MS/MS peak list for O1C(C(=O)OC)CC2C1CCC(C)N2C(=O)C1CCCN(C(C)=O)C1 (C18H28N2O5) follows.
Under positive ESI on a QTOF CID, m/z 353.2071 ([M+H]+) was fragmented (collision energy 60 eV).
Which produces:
mz,intensity,formula
84.0813,64,C5H10N+
112.0765,100,C6H10NO+
112.1126,3,C7H14N+
126.0926,6,C7H12NO+
140.1080,10,C8H14NO+
182.1185,10,C10H16NO2+
200.1286,3,C10H18NO3+
CCS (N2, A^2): 183.8
